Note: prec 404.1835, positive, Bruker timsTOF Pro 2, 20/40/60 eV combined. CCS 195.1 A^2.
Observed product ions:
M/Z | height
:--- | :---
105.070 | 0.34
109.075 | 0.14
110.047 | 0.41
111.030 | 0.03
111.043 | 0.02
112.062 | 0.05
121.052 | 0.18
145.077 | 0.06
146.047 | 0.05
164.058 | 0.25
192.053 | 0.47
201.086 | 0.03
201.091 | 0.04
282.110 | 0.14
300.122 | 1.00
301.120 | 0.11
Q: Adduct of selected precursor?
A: [M+H]+
Q: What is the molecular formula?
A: C21H21N7O2
Q: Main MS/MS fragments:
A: 300.122 C13H14N7O2+; 192.053 C7H6N5O2+; 164.058 C6H6N5O+; 110.047 C3H4N5+; 105.070 C8H9+
Q: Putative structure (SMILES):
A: CC(Nc1ccc(NC(=O)CCc2nc(-c3nnc[nH]3)no2)cc1)c1ccccc1
